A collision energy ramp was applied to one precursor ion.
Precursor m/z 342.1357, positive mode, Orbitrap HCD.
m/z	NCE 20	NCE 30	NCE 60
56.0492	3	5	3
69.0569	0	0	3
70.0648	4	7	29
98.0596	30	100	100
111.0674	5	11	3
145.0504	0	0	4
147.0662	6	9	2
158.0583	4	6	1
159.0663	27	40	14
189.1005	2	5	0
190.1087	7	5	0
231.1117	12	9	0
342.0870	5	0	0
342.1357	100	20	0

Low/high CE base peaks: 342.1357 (C17H17FN5O2+) / 98.0596 (C5H8NO+).
1. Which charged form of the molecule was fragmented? [M+H]+
2. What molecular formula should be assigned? C17H16FN5O2
3. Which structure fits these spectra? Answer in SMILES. CN(C(=O)COc1ccc(F)cc1)C1CN(c2nccnc2C#N)C1
4. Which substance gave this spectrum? N-[1-(3-Cyanopyrazin-2-yl)azetidin-3-yl]-2-(4-fluorophenoxy)-N-methylacetamide
